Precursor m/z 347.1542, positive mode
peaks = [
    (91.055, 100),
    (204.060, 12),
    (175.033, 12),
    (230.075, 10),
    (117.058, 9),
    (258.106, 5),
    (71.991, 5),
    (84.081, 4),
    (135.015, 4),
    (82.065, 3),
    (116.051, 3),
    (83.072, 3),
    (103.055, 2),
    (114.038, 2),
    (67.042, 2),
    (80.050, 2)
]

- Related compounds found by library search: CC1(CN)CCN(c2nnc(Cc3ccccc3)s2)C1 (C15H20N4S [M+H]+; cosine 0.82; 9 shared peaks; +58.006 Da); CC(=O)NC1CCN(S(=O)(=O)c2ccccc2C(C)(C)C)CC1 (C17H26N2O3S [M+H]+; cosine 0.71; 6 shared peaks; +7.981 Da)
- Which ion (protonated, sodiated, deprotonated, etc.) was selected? [M+H]+
- Formulas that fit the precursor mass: C25H18N2 (-0.2 ppm), C17H22N4O2S (+1.7 ppm), C9H18F4N8O2 (-5.7 ppm); 70 CHNOPSFCl formulas within 10 ppm
- Which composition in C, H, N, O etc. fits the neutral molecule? C17H22N4O2S
- Can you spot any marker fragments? 91.055 = benzyl/tropylium; 84.081 = tetrahydropyridinium (piperidine type)
- Resolved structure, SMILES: CCOC(=O)NC1CCCN(c2nnc(Cc3ccccc3)s2)C1
- Instrument: Bruker timsTOF Pro 2
- CE: 60 eV
- CCS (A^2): 182.0
